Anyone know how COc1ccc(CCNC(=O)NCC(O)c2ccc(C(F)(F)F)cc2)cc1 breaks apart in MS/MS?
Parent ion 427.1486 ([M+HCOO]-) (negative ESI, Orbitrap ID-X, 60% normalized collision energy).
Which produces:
idx         Mass        norm. int.  assignment
-----------------------------------------------
1           41.9980     5           CNO-
2           44.9976     100
3           59.0245     10          CH3N2O-
4           145.0262    14
5           155.0305    8
6           175.0366    8
7           186.0522    2
8           187.0366    27
